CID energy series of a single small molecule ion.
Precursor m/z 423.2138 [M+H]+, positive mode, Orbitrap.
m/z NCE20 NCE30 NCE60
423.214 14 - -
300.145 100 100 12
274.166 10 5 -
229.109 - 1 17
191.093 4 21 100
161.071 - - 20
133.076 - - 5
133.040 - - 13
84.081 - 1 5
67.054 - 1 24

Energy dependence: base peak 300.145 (C15H18N5O2+) at low CE -> 191.093 (C9H11N4O+) at high CE.
Fragments	300.145 C15H18N5O2+; 229.109 C12H13N4O+; 191.093 C9H11N4O+; 161.071 C9H9N2O+; 133.040 C7H5N2O+; 67.054 C5H7+
Formula	C22H26N6O3
Smiles	COc1ccccc1NC(=O)N1CCC(n2nc(-n3nc(C)cc3C)ccc2=O)CC1
